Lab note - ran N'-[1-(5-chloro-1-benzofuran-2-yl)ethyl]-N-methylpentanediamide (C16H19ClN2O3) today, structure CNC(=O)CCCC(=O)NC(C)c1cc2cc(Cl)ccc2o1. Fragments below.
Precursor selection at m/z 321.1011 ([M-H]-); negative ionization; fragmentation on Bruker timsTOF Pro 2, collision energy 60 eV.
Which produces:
| m/e | Intensity % | Annotation |
| ----- | ----- | ----- |
| 72.0456 | 2 | C3H6NO- |
| 84.0452 | 7 | C4H6NO- |
| 112.0408 | 5 | C5H6NO2- |
| 117.0343 | 12 | C8H5O- |
| 117.0414 | 3 |  |
| 150.9953 | 18 | C8H4ClO- |
| 153.0113 | 100 | C8H6ClO- |
| 158.0602 | 5 | C10H8NO- |
| 178.0069 | 9 | C9H5ClNO- |
| 194.0401 | 9 |  |
CCS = 181.4
